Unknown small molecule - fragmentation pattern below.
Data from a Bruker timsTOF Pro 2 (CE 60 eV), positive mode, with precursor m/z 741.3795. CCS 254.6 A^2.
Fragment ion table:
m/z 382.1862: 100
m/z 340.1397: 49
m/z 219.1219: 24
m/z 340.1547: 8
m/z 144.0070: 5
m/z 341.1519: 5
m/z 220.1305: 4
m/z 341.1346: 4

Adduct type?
[2M+Na]+
Best-fit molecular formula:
C18H25N5O3
In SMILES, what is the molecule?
Cc1n[nH]c(C2CCOC2CN(C)C(=O)c2cccnc2OC(C)C)n1
